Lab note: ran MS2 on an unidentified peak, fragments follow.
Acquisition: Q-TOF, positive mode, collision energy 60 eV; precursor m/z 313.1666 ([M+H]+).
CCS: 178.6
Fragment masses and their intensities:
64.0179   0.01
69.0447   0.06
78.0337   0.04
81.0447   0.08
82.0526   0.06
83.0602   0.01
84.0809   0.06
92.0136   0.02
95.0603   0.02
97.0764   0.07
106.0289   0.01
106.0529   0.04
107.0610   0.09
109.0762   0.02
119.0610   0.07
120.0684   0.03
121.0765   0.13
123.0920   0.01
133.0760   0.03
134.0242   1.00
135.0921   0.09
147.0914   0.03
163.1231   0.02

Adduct [M+H]+ -> M = 313.1666 - 1.0073 = 312.1593 Da
Of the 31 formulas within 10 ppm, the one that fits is C17H20N4O2 (+2.2 ppm, RDBE 10).
Top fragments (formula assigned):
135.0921 C8H11N2+, loss of C9H10N2O2
134.0242 C7H4NO2+, loss of C10H17N3
121.0765 C7H9N2+, loss of C10H12N2O2
119.0610 C7H7N2+, loss of C10H14N2O2
107.0610 C6H7N2+, loss of C11H14N2O2
97.0764 C5H9N2+, loss of C12H12N2O2
84.0809 C5H10N+, loss of C12H11N3O2; tetrahydropyridinium (piperidine type)
82.0526 C4H6N2+, loss of C13H15N2O2
81.0447 C4H5N2+, loss of C13H16N2O2
We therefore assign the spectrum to CCn1ccnc1C1CCCCN1C(=O)c1cc(C#N)oc1C, a compound of formula C17H20N4O2.
